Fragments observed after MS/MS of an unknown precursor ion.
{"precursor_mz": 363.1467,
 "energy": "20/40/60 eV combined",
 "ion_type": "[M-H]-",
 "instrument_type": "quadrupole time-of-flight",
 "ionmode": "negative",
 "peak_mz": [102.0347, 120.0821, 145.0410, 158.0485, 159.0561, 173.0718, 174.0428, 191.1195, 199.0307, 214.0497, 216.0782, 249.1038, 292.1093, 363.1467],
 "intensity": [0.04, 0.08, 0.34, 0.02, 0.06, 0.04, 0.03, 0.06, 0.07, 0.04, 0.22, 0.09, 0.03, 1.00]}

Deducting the [M-H]- adduct from the precursor gives 363.1467 + 1.0073 = 364.1540 Da.
Against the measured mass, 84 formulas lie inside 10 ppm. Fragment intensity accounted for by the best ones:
C11H22FN8O3P +0.9 ppm, 100%
C20H20N4O3 +1.2 ppm, 100%
C10H18F2N10O3 +2.3 ppm, 100%
C10H21FN10O2S -3.8 ppm, 97%
Tie-break: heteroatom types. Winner C20H20N4O3 (+1.2 ppm, RDBE 13); runner-up C10H18F2N10O3 needs more element kinds.
Reading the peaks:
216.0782 C11H10N3O2-, loss of C9H9NO
191.1195 C11H15N2O-, loss of C9H4N2O2
173.0718 C10H9N2O-, loss of C10H10N2O2
145.0410 C8H5N2O-, loss of C12H14N2O2
120.0821 C8H10N-, loss of C12H9N3O3
102.0347 C7H4N-, loss of C13H15N3O3
Everything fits Cc1ccc(C)c(NC(=O)CN(C)C(=O)c2n[nH]c(=O)c3ccccc23)c1, a C20H20N4O3 molecule.
